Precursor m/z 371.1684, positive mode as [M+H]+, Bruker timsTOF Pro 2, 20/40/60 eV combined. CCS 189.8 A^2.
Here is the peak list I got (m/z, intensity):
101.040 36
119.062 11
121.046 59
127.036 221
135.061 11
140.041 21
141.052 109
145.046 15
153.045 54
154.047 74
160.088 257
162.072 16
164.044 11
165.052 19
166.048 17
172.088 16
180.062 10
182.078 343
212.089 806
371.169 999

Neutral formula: C20H20F2N4O. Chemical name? 2-(2,4-difluorophenyl)-4-[(4-methyl-5-phenyl-4H-1,2,4-triazol-3-yl)methyl]morpholine. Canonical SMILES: Cn1c(CN2CCOC(c3ccc(F)cc3F)C2)nnc1-c1ccccc1.
